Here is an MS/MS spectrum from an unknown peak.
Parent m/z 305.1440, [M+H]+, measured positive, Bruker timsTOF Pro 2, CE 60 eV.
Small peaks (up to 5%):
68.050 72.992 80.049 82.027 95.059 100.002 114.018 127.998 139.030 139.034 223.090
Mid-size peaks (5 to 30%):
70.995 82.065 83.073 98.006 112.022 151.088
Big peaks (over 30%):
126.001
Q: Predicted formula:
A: C15H20N4OS
Q: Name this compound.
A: 1-(4-methyl-1,3-thiazole-5-carbonyl)-2-[(4-methyl-1H-pyrazol-1-yl)methyl]piperidine
Q: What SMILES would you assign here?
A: Cc1cnn(CC2CCCCN2C(=O)c2scnc2C)c1
